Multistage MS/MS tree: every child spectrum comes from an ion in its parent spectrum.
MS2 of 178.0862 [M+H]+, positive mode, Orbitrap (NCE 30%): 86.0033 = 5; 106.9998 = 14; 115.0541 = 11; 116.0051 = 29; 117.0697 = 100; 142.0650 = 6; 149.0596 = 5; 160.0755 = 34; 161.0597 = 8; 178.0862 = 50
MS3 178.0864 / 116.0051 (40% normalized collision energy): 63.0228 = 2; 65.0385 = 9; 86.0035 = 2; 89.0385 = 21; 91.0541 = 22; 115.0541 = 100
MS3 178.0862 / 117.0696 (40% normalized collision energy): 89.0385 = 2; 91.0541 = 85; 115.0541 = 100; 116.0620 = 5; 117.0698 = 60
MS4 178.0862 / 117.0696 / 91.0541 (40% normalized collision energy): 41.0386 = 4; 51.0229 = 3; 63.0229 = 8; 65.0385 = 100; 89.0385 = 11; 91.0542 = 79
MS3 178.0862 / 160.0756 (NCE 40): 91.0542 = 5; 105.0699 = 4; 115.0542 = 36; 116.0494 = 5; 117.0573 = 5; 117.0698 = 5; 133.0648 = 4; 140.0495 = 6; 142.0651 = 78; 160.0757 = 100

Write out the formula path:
C10H12NO2+, minus CH3NO2 gives C9H9+, minus C2H2 gives C7H7+
C10H12NO2+, minus H2O gives C10H10NO+
Formula	C10H11NO2
Smiles	O=C(O)c1cccc2c1CCNC2
Name	1,2,3,4-tetrahydroisoquinoline-5-carboxylic acid
